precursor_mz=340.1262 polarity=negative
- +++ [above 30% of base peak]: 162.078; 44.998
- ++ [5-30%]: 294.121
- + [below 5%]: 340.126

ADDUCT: [M+HCOO]-
FORMULA: C12H17N5O4
PRECURSOR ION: C13H18N5O6-
FRAGMENTS: 294.121 C12H16N5O4-, 162.078 C7H8N5-
SMILES: CN(C)c1ncnc2c1ncn2C1OC(CO)C(O)C1O
NAME: N6,N6-Dimethyladenosine
INSTRUMENT: Orbitrap ID-X
COLLISION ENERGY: NCE 15
